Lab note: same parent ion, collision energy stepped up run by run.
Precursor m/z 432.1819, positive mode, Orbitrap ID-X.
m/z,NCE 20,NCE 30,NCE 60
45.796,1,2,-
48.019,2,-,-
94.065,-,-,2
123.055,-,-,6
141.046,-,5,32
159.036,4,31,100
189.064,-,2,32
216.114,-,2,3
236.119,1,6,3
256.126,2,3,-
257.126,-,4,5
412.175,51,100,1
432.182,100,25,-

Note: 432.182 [C19H23F5N5O+] is the top peak at low CE, replaced by 159.036 [C6H5F2N2O+] once the energy is high.
Q: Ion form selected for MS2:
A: [M+H]+
Q: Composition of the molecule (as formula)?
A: C19H22F5N5O
Q: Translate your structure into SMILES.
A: c1cc(C(F)(F)F)cc(N(C)CC2CCN(C(=O)c3cn(C)nc3C(F)F)CC2)n1
